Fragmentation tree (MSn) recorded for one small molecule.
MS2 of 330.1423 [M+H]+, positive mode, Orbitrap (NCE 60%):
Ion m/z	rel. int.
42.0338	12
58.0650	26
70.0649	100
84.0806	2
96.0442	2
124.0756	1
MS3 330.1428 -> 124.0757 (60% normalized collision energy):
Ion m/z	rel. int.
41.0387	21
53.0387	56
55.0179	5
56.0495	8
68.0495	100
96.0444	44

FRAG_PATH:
C15H19F3N3O2+ -(C8H9F3N2O)-> C7H10NO+
1. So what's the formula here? C15H18F3N3O2
2. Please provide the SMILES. CN1CC(CN2CC(Oc3ccnc(C(F)(F)F)c3)C2)CC1=O
